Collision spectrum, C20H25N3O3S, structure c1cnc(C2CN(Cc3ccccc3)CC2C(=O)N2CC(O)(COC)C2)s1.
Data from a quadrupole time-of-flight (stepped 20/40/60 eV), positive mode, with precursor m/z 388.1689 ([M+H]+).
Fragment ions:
+++, over 30%: 388.1696 [C20H26N3O3S+],152.0169 [C7H6NOS+],91.0547 [C7H7+]
++, 5 to 30%: 271.0905 [C15H15N2OS+],269.0953 [C12H17N2O3S+],124.0220 [C6H6NS+],120.0813 [C8H10N+],118.0867 [C5H12NO2+]
+, up to 5%: 151.0329 [C7H7N2S+],123.0140 [C6H5NS+]
CCS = 195.1
